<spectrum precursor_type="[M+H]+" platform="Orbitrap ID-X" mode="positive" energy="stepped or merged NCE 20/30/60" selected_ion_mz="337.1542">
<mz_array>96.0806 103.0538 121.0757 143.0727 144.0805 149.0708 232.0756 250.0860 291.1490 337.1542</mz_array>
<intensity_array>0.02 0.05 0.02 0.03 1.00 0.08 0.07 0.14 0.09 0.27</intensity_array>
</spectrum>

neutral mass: 336.1474
precursor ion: C20H21N2O3+
fragments: 291.1490 C19H19N2O+, 144.0805 C10H10N+, 143.0727 C10H9N+, 103.0538 C8H7+
neutral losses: CH2O2 (formic acid (or H2O + CO)) to 291.1490
formula: C20H20N2O3
rdbe: 12
class: Amino acids, peptides, and analogues
groups: carboxylic acid, amide, benzene ring, indole
name: EiM08-12773
smiles: Cc1cc2ccccc2n1CC(=O)NC(Cc1ccccc1)C(=O)O
